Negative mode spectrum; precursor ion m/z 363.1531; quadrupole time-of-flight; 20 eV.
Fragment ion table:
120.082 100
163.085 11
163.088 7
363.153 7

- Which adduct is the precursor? [M-H]-
- Calculate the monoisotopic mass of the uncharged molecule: 364.1598
- Formula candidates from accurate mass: C19H22F2N2O3 (+1.4 ppm), C14H26ClFN6S (-2.3 ppm), C13H23F2N6O2P (+4.3 ppm), C14H25FN4O4S (+6.4 ppm), C16H26F2N2O3S (-7.8 ppm); 76 CHNOPSFCl formulas within 10 ppm
- Best-fit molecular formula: C19H22F2N2O3
- Label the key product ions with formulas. 120.082 C8H10N-
- If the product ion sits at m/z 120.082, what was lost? C11H11F2NO3
- Count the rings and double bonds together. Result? 9
- Proposed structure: COc1cc(CCNC(=O)Nc2ccc(C)cc2C)ccc1OC(F)F
